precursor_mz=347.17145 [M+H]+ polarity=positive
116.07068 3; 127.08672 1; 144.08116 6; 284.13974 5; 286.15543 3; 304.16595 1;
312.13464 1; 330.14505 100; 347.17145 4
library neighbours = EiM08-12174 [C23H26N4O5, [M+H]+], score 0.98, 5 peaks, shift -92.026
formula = C17H22N4O4
precursor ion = C17H23N4O4+
fragments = 330.14505 C17H20N3O4+; 284.13974 C16H18N3O2+; 144.08116 C10H10N+
class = Organic acids and derivatives > Carboxylic acids and derivatives > Amino acids, peptides, and analogues
smiles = O=C(O)C(CCCNC(N)=O)NC(=O)Cn1ccc2c(C)cccc21
instrument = Orbitrap ID-X
collision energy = NCE 15
